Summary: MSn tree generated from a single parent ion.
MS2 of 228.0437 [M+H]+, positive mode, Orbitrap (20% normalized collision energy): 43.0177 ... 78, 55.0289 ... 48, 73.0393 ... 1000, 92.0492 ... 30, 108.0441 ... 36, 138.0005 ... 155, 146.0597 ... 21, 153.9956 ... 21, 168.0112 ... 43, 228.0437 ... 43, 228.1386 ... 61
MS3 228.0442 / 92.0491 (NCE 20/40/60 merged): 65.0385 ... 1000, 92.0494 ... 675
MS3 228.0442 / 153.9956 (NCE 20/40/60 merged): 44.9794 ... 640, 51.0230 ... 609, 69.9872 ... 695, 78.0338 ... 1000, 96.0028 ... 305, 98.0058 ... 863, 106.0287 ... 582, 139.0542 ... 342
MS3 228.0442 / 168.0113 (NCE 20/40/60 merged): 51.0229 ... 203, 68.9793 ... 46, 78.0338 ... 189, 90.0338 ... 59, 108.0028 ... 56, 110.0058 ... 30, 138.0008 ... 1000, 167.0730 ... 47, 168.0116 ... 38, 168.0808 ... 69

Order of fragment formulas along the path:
C8H10N3O3S+, minus C2H6N2O gives C6H4NO2S+
C8H10N3O3S+, minus CH4N2O gives C7H6NO2S+
Question: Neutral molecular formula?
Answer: C8H9N3O3S
Question: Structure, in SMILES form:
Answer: NNC(=O)CSc1ccccc1[N+](=O)[O-]
